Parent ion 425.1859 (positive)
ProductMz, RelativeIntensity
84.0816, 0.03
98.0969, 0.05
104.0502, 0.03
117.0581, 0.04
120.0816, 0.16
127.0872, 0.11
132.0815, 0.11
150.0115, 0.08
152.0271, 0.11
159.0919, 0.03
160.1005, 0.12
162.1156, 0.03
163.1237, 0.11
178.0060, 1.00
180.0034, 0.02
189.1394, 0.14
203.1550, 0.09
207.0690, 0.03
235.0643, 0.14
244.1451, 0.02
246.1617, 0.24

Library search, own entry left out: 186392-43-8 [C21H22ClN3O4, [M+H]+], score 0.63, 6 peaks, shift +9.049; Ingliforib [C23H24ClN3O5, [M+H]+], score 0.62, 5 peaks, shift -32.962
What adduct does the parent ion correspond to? [M+H]+
Formula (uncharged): C22H25ClN6O
Structural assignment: n1cc(C(=O)NCC(C)N2CCN(c3ccccc3)CC2)n(-c2ccccc2Cl)n1
Which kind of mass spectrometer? Bruker timsTOF Pro 2
Energy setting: 40 eV
Collision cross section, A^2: 197.3
